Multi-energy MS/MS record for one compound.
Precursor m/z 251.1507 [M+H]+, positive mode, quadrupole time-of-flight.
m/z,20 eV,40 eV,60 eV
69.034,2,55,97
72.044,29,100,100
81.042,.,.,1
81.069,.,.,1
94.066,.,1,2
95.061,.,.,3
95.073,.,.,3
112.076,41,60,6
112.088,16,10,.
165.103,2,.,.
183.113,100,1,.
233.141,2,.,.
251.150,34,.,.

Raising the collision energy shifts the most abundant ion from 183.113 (C9H15N2O2+) to 72.044 (C3H6NO+).
Main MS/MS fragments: 183.113 C9H15N2O2+, 112.088 C5H10N3+, 112.076 C6H10NO+, 72.044 C3H6NO+, 69.034 C4H5O+
Molecular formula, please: C12H18N4O2
Compound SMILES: C1C(C)CC(=O)NC1C(=O)NCCn1cccn1
What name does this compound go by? (2S,4S)-4-methyl-6-oxo-N-[2-(1H-pyrazol-1-yl)ethyl]piperidine-2-carboxamide
